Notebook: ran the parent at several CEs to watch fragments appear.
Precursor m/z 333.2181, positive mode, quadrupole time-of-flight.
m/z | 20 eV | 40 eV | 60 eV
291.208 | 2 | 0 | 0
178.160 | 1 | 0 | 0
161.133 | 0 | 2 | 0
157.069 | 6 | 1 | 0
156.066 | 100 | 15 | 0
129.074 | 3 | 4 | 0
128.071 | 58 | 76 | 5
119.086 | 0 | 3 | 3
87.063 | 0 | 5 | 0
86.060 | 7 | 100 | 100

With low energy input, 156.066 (C7H10NO3+) is the prominent product ion; with high energy input, 86.060 (C4H8NO+) is.
{"adduct": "[M+H]+", "fragments": "156.066 C7H10NO3+, 128.071 C6H10NO2+, 86.060 C4H8NO+", "formula": "C19H28N2O3", "name": "4-acetyl-N-[2-(4-ethylphenyl)-2-methylpropyl]morpholine-3-carboxamide", "smiles": "CCc1ccc(C(C)(C)CNC(=O)C2COCCN2C(C)=O)cc1"}
